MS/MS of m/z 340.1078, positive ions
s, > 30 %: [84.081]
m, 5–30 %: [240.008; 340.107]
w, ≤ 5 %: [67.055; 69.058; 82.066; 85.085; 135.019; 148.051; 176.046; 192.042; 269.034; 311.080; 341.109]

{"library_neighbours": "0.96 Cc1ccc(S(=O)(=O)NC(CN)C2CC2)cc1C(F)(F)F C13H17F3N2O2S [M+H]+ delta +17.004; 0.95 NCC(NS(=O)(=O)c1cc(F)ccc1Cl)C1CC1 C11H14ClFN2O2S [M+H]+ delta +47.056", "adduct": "[M+H]+", "formula": "C13H17N5O4S", "smiles": "Cn1c(=O)[nH]c(=O)c2cc(S(=O)(=O)NC(CN)C3CC3)cnc21", "instrument": "Bruker timsTOF Pro 2", "collision_energy": "20/40/60 eV combined", "ccs": "195.6"}
